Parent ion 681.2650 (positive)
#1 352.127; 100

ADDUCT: [2M+Na]+
FORMULA: C17H19N3O4
FRAGMENTS: 352.127 C17H19N3NaO4+
INSTRUMENT: Bruker timsTOF Pro 2
COLLISION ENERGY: 60 eV
CCS: 252.4
